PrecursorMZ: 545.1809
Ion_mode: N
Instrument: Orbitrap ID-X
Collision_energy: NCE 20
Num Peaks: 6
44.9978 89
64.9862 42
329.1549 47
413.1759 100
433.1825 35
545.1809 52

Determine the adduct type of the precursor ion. [M+HCOO]-
Provide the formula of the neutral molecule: C25H31F3O5S
What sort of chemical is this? Lipids and lipid-like molecules > Steroids and steroid derivatives > Steroid esters
Which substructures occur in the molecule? ester; ketone; alcohol; thioether; steroid-type tetracycle
Proposed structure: CCC(=O)OC1(C(=O)SCF)C(C)CC2C3CC(F)C4=CC(=O)C=CC4(C)C3(F)C(O)CC21C
Exam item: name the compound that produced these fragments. Fluticasone propionate
